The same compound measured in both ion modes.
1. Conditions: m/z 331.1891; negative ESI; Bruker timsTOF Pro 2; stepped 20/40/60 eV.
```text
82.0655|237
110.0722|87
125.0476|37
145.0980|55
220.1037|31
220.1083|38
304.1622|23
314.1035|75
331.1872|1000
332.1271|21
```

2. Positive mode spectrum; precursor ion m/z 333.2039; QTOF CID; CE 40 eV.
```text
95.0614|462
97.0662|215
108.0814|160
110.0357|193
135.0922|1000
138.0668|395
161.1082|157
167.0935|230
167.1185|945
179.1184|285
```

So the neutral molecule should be 332.1964 from 331.1891 as [M-H]-; 332.1966 from 333.2039 as [M+H]+.
{"formula": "C16H24N6O2", "fragments": "from the [M-H]- precursor, 220.1083 C11H14N3O2-, 125.0476 C4H5N4O-, 110.0722 C5H8N3-, 82.0655 C5H8N-", "smiles": "CCn1nnc(C)c1C(=O)NCC1CCCOC1c1cnn(C)c1"}
